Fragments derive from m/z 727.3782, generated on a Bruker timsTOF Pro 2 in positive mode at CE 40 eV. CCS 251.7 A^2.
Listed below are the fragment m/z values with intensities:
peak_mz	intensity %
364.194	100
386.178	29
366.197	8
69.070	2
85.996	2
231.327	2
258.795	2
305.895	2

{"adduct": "[2M+H]+", "formula": "C20H29NO3S", "groups": "amide, sulfone, benzene ring, piperidine", "smiles": "CC1CCN(C(=O)Cc2ccccc2S(C)(=O)=O)CC12CCCCC2", "name": "2-(2-methanesulfonylphenyl)-1-{5-methyl-2-azaspiro[5.5]undecan-2-yl}ethan-1-one"}
